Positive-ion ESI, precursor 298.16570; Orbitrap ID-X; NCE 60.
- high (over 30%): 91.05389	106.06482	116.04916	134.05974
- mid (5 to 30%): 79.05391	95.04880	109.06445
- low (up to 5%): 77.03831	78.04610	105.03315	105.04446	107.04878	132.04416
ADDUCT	[M+H]+
FORMULA	C16H19N5O
SMILES	CNc1ccccc1C(=O)N1CCN(c2cnccn2)CC1
